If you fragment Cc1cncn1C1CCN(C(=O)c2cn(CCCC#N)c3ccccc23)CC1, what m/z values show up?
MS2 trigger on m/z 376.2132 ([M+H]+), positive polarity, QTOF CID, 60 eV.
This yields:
89.039 = 2 | 116.050 = 15 C8H6N+ | 129.058 = 4 C9H7N+ | 130.065 = 8 C9H8N+ | 143.037 = 12 | 143.074 = 3 C10H9N+ | 144.045 = 43 C9H6NO+ | 156.081 = 3 C11H10N+ | 157.053 = 3 | 158.060 = 3 C10H8NO+ | 170.061 = 2 C11H8NO+ | 211.087 = 100 C13H11N2O+
CCS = 185.6
